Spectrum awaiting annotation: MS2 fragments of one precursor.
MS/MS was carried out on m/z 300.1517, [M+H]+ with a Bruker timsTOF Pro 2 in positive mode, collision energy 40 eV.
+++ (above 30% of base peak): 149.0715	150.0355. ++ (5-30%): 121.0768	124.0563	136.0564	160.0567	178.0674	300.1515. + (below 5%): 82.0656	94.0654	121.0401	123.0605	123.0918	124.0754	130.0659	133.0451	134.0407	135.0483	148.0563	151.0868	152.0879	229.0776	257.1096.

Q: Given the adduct [M+H]+, what is the neutral mass? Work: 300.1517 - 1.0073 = 299.1444 Da.
We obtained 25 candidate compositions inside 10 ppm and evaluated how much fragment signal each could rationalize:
C14H19F2N3O2 -0.4 ppm, 91%
C17H18FN3O +3.5 ppm, 100%
C7H16F3N9O +4.8 ppm, 91%
Fragment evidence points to C17H18FN3O; deviation +3.5 ppm, 10 rings plus double bonds.
Formulas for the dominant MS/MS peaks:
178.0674 C10H9FNO+, loss of C7H10N2
160.0567 C10H7FN+, loss of C7H12N2O
152.0879 C9H11FN+, loss of C8H8N2O
150.0355 C8H5FNO+, loss of C9H14N2
149.0715 C8H9N2O+, loss of C9H10FN
136.0564 C8H7FN+, loss of C9H12N2O
135.0483 C8H6FN+, loss of C9H13N2O
124.0563 C7H7FN+, loss of C10H12N2O
121.0401 C6H5N2O+, loss of C11H14FN
Structure: O=C(c1cnn2c1CCCC2)N1CCCc2cc(F)ccc21 (C17H18FN3O).
